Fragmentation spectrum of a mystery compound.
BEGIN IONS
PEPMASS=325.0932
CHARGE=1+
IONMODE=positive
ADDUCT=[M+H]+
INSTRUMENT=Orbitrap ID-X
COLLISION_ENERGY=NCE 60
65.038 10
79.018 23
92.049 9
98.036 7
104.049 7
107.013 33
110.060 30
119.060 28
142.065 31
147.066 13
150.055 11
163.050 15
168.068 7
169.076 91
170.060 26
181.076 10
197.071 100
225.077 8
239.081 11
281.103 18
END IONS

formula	C16H12N4O4
groups	carboxylic acid; benzene ring; pyridine
name	1-(2,3-DIHYDRO-1,4-BENZODIOXIN-6-YL)-5-(PYRIDIN-2-YL)-1H-1,2,3-TRIAZOLE-4-CARBOXYLIC ACID
smiles	O=C(O)c1nnn(-c2ccc3c(c2)OCCO3)c1-c1ccccn1
